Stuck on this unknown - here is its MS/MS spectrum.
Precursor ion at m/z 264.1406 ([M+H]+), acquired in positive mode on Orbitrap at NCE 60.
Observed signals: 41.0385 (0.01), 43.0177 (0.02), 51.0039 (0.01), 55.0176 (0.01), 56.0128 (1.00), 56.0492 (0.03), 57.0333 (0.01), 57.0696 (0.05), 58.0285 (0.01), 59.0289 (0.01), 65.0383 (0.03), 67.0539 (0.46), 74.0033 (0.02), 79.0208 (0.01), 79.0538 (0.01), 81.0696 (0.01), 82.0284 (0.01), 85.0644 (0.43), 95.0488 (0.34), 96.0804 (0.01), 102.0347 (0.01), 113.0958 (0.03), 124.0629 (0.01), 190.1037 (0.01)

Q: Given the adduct [M+H]+, what is the neutral mass? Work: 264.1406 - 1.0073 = 263.1333 Da.
Taking C12H19F2NO3 from the 4 candidates at 5 ppm (+0.1 ppm error, RDBE 3).
Interpreting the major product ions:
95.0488 C6H7O+, loss of C6H13F2NO2
85.0644 C5H9O+, loss of C7H11F2NO2
67.0539 C5H7+, loss of C7H13F2NO3
57.0696 C4H9+, loss of C8H11F2NO3; butyl cation
56.0128 C2H2NO+, loss of C10H18F2O2
All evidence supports C12H19F2NO3 with the connectivity C1(OC(F)F)CN(C(=O)C2(OCC)CCCC2)C1.
